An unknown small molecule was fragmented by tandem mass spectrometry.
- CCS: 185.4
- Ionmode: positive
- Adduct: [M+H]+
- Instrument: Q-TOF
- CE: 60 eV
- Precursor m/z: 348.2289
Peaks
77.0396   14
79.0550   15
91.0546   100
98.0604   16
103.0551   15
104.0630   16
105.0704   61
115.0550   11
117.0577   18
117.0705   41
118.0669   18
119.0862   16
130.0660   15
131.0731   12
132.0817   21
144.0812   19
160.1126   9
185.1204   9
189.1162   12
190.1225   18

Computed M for [M+H]+: 348.2289 - 1.0073 = 347.2216
Accurate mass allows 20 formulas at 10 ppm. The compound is C19H29N3O3 (+2.1 ppm, 7 rings plus double bonds).
With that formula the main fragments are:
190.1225 C12H16NO+, loss of C7H14N2O2
144.0812 C10H10N+, loss of C9H20N2O3
132.0817 C9H10N+, loss of C10H20N2O3
118.0669 C8H8N+, loss of C11H22N2O3
117.0705 C9H9+, loss of C10H21N3O3
105.0704 C8H9+, loss of C11H21N3O3
91.0546 C7H7+, loss of C12H23N3O3; benzyl/tropylium
Candidate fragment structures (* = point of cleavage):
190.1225 *Cc1ccc(CN2CCOCC2)cc1
105.0704 *Cc1ccc(C*)cc1
Confirmed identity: 2-[3-hydroxy-1-({4-[(morpholin-4-yl)methyl]phenyl}methyl)piperidin-3-yl]acetamide, C19H29N3O3, NC(=O)CC1(O)CCCN(Cc2ccc(CN3CCOCC3)cc2)C1
